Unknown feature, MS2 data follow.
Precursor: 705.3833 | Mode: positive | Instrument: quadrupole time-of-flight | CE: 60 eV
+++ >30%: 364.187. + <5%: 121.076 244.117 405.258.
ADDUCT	[2M+Na]+
FORMULA	C17H23N7O
SMILES	CCCc1cc(N2CCOC(Cn3cc(C)cn3)C2)n2ncnc2n1
NAME	2-[(4-methyl-1H-pyrazol-1-yl)methyl]-4-{5-propyl-[1,2,4]triazolo[1,5-a]pyrimidin-7-yl}morpholine
